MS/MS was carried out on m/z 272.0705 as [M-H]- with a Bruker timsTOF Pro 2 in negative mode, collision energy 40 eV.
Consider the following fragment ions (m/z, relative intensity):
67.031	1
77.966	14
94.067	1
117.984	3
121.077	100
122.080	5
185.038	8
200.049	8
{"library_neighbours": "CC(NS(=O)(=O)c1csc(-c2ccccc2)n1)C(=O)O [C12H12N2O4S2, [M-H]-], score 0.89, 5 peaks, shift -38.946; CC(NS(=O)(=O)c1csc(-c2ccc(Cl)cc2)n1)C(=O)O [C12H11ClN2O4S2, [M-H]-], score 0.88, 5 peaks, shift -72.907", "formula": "C10H15N3O4S", "smiles": "CC(NS(=O)(=O)c1cnn(CC2CC2)c1)C(=O)O", "name": "(2R)-2-[1-(cyclopropylmethyl)-1H-pyrazole-4-sulfonamido]propanoic acid"}
